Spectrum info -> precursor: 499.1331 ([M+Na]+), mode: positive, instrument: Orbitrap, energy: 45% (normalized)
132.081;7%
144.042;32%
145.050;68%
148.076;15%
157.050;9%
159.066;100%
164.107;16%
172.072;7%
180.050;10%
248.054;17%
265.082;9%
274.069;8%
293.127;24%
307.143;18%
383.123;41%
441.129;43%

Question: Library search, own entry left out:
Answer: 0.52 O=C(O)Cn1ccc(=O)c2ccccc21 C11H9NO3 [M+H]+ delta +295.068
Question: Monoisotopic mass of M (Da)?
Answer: 476.1431
Question: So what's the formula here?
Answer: C22H24N2O10
Question: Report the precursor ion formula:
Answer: C22H24N2NaO10+
Question: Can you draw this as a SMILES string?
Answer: C(=O)(O)CN(CC(=O)O)c1ccccc1OCCOc1ccccc1N(CC(=O)O)CC(=O)O
Question: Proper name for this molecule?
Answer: BAPTA
